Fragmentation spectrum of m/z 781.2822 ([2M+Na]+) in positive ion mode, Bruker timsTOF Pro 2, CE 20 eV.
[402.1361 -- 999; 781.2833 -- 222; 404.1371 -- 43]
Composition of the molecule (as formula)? C20H21N5OS
Main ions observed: 402.1361 C20H21N5NaOS+
